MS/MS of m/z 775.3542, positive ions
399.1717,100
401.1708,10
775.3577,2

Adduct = [2M+Na]+
Formula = C20H28N2O3S
Rdbe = 8
Instrument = Bruker timsTOF Pro 2
Collision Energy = 20/40/60 eV combined
Ccs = 273.2
